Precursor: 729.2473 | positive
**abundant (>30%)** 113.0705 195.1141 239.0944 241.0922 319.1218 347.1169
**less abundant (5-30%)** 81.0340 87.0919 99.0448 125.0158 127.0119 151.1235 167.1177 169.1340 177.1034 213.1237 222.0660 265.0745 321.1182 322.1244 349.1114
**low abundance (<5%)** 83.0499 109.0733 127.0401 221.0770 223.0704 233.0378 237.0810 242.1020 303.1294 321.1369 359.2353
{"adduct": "[2M+H]+", "neutral_mass": "364.1190", "formula": "C18H21ClN2O4", "precursor_ion": "C36H43Cl2N4O8+", "fragments": "239.0944 C12H16ClN2O+; 113.0705 C5H9N2O+; 87.0919 C4H11N2+", "smiles": "O=C(Cc1cccc(Cl)c1)N1CCN(C(=O)C2(C(=O)O)CCC2)CC1", "instrument": "Bruker timsTOF Pro 2", "collision_energy": "60 eV", "ccs": "251.5"}
